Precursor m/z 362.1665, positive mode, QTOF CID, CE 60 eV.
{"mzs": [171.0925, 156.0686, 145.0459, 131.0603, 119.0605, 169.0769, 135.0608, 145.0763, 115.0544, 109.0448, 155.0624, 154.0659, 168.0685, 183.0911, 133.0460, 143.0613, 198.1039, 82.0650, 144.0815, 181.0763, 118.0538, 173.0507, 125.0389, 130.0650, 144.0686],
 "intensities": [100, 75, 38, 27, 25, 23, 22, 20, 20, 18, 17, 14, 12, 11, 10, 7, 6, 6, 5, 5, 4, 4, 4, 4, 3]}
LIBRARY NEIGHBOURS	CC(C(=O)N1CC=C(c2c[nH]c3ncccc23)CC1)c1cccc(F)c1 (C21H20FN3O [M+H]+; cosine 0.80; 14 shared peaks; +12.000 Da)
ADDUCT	[M+H]+
FORMULA	C22H20FN3O
DIAGNOSTIC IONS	109.0448 = fluorobenzyl
SMILES	O=C(C1CC1c1ccccc1F)N1CC=C(c2c[nH]c3ncccc23)CC1
